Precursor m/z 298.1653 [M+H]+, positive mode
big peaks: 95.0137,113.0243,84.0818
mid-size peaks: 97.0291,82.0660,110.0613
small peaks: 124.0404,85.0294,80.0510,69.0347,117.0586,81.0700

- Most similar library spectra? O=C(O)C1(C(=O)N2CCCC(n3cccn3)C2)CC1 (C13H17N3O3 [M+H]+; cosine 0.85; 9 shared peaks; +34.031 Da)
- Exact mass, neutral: 297.1576
- Which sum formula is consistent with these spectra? C15H23NO5
- What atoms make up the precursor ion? C15H24NO5+
- Assign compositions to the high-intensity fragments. 113.0243 C5H5O3+, 95.0137 C5H3O2+, 84.0818 C5H10N+
- Are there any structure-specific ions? 84.0818 = tetrahydropyridinium (piperidine type)
- SMILES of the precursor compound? O=C(O)C1(C(=O)N2CCC(OCC3CCCO3)CC2)CC1
- Instrument: Bruker timsTOF Pro 2
- Collision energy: 60 eV
- Collision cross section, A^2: 163.6
